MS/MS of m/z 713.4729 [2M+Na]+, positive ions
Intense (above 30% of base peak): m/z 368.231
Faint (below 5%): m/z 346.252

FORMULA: C20H31N3O2
RDBE: 7
INSTRUMENT: Bruker timsTOF Pro 2
COLLISION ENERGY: 60 eV
CCS: 276.8
